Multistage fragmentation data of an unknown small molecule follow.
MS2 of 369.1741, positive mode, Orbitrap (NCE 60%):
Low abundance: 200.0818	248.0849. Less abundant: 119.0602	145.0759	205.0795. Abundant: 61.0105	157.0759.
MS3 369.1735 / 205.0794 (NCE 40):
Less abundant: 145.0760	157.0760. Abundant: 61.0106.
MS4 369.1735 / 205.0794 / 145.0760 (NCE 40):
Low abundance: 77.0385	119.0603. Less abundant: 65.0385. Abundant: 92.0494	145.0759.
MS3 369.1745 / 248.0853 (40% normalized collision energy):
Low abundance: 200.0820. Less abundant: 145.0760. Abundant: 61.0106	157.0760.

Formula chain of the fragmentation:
C20H25N4OS+, minus C9H12N2O gives C11H13N2S+, minus C2H4S gives C9H9N2+
C20H25N4OS+, minus C8H11N gives C12H14N3OS+
- What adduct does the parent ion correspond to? [M+H]+
- Formula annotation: C20H24N4OS
- Assigned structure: CSCCC(NC(=O)NCCc1ccccc1)c1nc2ccccc2[nH]1
